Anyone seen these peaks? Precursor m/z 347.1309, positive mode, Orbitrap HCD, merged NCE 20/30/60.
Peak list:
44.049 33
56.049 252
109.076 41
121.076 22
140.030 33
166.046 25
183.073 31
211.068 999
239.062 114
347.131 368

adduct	[M+H]+
candidate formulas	C22H19ClN2 (-0.2 ppm), C17H16F2N4O2 (-1.5 ppm), C14H23ClN4O2S (+1.7 ppm), C9H18ClF3N8O (-2.3 ppm); 43 CHNOPSFCl formulas within 5 ppm
formula	C17H16F2N4O2
precursor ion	C17H17F2N4O2+
fragments	239.062 C11H9F2N2O2+; 211.068 C10H9F2N2O+; 109.076 C6H9N2+; 56.049 C3H6N+; 44.049 C2H6N+
smiles	Fc1cc(N2CCN(CC(=O)Nc3cc(C)ccn3)C2=O)ccc1F
